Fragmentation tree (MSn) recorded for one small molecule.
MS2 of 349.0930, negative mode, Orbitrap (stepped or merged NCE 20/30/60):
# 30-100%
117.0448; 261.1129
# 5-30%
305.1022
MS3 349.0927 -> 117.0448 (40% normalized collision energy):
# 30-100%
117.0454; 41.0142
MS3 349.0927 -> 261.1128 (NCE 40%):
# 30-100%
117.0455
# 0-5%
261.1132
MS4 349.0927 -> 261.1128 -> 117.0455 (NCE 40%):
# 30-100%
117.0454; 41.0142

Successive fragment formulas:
C18H13N4O4- -(C2O4)-> C16H13N4-
{"adduct": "[M-H]-", "formula": "C18H14N4O4", "smiles": "O=C(O)c1cccc(Nc2ccnc(Nc3ccccc3C(=O)O)n2)c1"}
